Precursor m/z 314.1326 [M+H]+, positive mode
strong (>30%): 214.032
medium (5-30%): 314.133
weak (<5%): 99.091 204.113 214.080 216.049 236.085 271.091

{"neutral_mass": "313.1249", "candidate_formulas": "C12H22F2NO4P (-0.4 ppm), C9H21ClFN7S (+0.5 ppm), C17H19N3OS (+1.4 ppm), C15H21FNO3P (+3.2 ppm), C9H23N5O3S2 (+3.5 ppm); 16 CHNOPSFCl formulas within 5 ppm", "formula": "C17H19N3OS", "precursor_ion": "C17H20N3OS+", "fragments": "214.032 C12H8NOS+; 204.113 C11H14N3O+", "smiles": "c1cnc(Sc2ccccc2)c(C(=O)N2CCN(C)CC2)c1", "instrument": "Orbitrap ID-X", "collision_energy": "NCE 30"}
